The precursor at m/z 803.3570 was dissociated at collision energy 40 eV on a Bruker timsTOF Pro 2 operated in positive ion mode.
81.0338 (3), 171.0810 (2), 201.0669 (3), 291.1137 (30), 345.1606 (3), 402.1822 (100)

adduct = [2M+H]+
neutral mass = 401.1739
formula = C24H23N3O3
precursor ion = C48H47N6O6+
fragments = 402.1822 C24H24N3O3+, 291.1137 C18H15N2O2+, 81.0338 C5H5O+
smiles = COc1ccc(-c2nn(Cc3ccccc3)cc2C(=O)N(C)Cc2ccco2)cc1
name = 1-benzyl-N-[(furan-2-yl)methyl]-3-(4-methoxyphenyl)-N-methyl-1H-pyrazole-4-carboxamide
